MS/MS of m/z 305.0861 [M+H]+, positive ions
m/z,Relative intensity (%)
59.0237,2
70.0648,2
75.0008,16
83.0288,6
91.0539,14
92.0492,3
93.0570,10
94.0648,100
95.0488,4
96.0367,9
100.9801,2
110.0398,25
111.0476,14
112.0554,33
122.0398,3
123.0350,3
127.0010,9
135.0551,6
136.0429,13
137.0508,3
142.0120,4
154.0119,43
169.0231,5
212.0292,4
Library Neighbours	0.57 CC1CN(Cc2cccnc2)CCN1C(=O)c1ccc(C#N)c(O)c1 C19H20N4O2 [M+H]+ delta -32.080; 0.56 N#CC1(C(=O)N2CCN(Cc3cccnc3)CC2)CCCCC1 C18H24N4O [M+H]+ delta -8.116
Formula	C14H13FN4OS
Precursor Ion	C14H14FN4OS+
Smiles	c1cccc(NC(=O)NNC(=S)Nc2ccc(F)cc2)c1
Instrument	Orbitrap ID-X
Collision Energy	60% (normalized)
